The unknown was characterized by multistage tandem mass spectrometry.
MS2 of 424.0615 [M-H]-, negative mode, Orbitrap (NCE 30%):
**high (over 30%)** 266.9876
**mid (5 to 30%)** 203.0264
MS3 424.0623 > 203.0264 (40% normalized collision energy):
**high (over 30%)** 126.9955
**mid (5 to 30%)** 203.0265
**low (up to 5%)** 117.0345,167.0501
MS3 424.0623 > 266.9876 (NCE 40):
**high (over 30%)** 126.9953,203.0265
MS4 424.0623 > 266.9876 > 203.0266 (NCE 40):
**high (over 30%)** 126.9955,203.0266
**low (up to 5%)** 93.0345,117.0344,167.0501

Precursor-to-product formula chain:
C19H19ClNO6S- -(C7H11NO5S)-> C12H8ClO-
C19H19ClNO6S- -(C7H11NO3)-> C12H8ClO3S- -(O2S)-> C12H8ClO-
Question: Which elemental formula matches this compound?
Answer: C19H20ClNO6S
Question: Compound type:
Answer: Benzenoids > Benzene and substituted derivatives > Diphenylethers
Question: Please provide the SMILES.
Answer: O=C(NO)C1(CS(=O)(=O)c2ccc(Oc3ccc(Cl)cc3)cc2)CCOCC1
